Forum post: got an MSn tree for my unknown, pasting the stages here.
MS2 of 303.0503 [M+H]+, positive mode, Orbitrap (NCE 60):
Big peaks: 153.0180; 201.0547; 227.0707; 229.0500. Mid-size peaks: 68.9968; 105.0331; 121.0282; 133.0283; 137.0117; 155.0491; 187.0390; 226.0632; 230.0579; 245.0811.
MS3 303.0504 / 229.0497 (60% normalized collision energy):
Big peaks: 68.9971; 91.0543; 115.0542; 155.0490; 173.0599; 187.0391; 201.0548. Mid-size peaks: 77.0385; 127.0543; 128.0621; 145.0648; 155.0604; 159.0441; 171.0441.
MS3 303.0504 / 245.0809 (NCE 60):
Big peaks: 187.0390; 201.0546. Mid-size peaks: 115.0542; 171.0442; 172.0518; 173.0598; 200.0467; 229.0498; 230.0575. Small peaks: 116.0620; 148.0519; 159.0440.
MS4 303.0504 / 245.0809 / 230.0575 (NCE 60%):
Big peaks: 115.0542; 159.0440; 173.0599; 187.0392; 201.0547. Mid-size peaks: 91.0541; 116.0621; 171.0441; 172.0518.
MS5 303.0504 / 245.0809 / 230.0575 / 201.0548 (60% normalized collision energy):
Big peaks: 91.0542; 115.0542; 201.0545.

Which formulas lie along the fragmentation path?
C15H11O7+, minus C2H2O3 gives C13H9O4+
Chemical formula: C15H10O7
Compound: Bracteatin
SMILES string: O=C1C(=Cc2cc(O)c(O)c(O)c2)Oc2cc(O)cc(O)c21
Organism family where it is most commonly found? Rubiaceae
